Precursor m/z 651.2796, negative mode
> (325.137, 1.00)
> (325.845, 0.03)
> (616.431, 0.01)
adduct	[2M-H]-
formula	C16H20F2N2O3
rdbe	7
instrument	Bruker timsTOF Pro 2
collision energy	40 eV
ccs	238.6
